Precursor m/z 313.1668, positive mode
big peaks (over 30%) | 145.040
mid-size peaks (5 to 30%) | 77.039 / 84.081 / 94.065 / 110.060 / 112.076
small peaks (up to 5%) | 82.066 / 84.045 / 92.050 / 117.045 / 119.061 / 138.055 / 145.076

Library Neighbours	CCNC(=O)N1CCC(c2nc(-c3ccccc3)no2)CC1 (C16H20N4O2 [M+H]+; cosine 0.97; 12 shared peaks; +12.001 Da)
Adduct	[M+H]+
Formula	C17H20N4O2
Precursor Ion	C17H21N4O2+
Fragments	145.040 C8H5N2O+; 112.076 C6H10NO+; 84.081 C5H10N+
Diagnostic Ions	84.081 = tetrahydropyridinium (piperidine type); 77.039 = phenyl
Smiles	C=CCNC(=O)N1CCC(c2nc(-c3ccccc3)no2)CC1
Instrument	Bruker timsTOF Pro 2
Collision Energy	40 eV
Ccs	171.9
